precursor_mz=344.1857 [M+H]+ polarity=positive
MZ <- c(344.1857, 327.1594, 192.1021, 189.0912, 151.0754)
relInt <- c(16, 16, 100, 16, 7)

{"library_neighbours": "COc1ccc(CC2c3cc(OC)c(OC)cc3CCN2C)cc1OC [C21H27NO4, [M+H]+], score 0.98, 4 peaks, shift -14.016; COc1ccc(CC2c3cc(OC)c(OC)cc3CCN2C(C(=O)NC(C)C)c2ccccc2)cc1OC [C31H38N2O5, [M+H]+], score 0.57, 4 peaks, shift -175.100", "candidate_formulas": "C20H25NO4 (+0.2 ppm), C12H27ClFN5O3 (-0.6 ppm), C18H27F2NOS (+0.8 ppm), C10H23F2N7O4 (+1.4 ppm), C13H22FN7O3 (+4.7 ppm); 18 CHNOPSFCl formulas within 5 ppm", "formula": "C20H25NO4", "fragments": "327.1594 C20H23O4+; 192.1021 C11H14NO2+; 189.0912 C12H13O2+", "class": "Organoheterocyclic compounds > Isoquinolines and derivatives > Benzylisoquinolines", "name": "Tetrahydropapaverine", "smiles": "COc1ccc(CC2NCCc3cc(OC)c(OC)cc32)cc1OC", "instrument": "Orbitrap ID-X", "collision_energy": "20% (normalized)"}
